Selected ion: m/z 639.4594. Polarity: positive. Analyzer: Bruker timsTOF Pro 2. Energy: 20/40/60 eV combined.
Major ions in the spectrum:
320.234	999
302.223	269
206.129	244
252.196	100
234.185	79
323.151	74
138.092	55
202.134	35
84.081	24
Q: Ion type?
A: [2M+H]+
Q: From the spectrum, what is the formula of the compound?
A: C18H29N3O2
Q: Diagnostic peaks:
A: 84.081 = tetrahydropyridinium (piperidine type)
Q: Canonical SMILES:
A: O=C(CCn1ccnc1)N1CCCCC1CC1(O)CCCCC1
